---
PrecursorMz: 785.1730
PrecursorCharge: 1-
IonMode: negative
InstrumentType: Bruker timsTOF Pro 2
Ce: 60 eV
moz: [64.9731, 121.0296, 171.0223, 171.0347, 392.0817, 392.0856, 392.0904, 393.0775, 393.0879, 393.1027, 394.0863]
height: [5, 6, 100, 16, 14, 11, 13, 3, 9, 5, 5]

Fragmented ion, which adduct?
[2M-H]-
Elemental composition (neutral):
C18H20ClN3O3S
Give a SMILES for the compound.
O=C(c1cccc(Cl)c1)N1CCCC(S(=O)(=O)NCc2cccnc2)C1
Which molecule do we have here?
1-(3-chlorobenzoyl)-N-[(pyridin-3-yl)methyl]piperidine-3-sulfonamide
